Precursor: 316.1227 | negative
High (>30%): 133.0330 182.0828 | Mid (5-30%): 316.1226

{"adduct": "[M-H]-", "formula": "C14H23NO5S", "fragments": "182.0828 C9H12NO3-; 133.0330 C5H9O2S-", "smiles": "O=C(O)C1CCCN(C(=O)CCS(=O)(=O)C2CCCC2)C1", "instrument": "Bruker timsTOF Pro 2", "collision_energy": "20 eV", "ccs": "170.7"}
